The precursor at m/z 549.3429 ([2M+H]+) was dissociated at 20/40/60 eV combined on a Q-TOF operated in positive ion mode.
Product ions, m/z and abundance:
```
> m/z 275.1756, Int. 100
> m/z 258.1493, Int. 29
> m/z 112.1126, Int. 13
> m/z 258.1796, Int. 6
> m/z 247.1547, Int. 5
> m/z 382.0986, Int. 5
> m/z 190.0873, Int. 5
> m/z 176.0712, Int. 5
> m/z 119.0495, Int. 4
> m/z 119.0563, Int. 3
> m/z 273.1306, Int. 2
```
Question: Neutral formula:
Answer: C16H22N2O2
Question: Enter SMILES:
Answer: CC(N)C1CCCN(C(=O)C2COc3ccccc32)C1
Question: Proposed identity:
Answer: 1-[1-(2,3-dihydro-1-benzofuran-3-carbonyl)piperidin-3-yl]ethan-1-amine
